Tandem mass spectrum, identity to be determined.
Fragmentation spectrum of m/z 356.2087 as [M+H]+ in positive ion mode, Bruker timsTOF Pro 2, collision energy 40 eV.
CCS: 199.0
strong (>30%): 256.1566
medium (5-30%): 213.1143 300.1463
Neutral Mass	355.2008
Precursor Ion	C19H26N5O2+
Fragments	300.1463 C15H18N5O2+; 256.1566 C14H18N5+; 213.1143 C12H13N4+
Neutral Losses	C4H8 (butene) to 300.1463, C5H8O2 (C5H8O2 (Boc group as isobutene + CO2)) to 256.1566
Formula	C19H25N5O2
Rdbe	10
Groups	aniline nitrogen; carbamate; pyridine; piperazine; pyrimidine
Smiles	Cc1cc(N2CCN(C(=O)OC(C)(C)C)CC2)nc(-c2ccncc2)n1
